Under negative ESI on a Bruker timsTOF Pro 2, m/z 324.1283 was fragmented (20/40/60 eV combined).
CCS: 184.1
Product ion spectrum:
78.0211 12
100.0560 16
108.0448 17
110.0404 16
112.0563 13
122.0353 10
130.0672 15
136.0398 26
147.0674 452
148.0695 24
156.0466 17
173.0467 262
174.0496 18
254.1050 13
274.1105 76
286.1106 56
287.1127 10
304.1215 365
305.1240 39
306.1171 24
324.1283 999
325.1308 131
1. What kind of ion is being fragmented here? [M-H]-
2. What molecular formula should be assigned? C14H17F2N5O2
3. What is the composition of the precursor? C14H16F2N5O2-
4. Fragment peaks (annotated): 304.1215 C14H15FN5O2-; 286.1106 C14H13FN5O-; 274.1105 C13H13FN5O-; 173.0467 C8H5N4O-; 147.0674 C7H7N4-
5. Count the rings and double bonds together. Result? 8
6. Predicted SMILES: c1cc2nc(C)nn2cc1NC(=O)N1CCC(F)(F)C(CO)C1
